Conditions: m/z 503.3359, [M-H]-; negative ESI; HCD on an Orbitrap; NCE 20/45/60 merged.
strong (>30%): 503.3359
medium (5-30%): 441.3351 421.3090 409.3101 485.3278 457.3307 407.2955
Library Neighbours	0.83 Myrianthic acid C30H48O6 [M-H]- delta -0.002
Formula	C30H48O6
Fragments	485.3278 C30H45O5-; 457.3307 C29H45O4-; 441.3351 C29H45O3-; 421.3090 C29H41O2-; 409.3101 C28H41O2-; 407.2955 C28H39O2-
Np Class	Terpenoids; Triterpenoids; Oleanane triterpenoids
Groups	carboxylic acid, alcohol
Smiles	CC1(C)CCC2(C(=O)O)CCC3(C)C(=CCC4C5(C)CC(O)C(O)C(C)(CO)C5CCC43C)C2C1O
Name	arjungenin
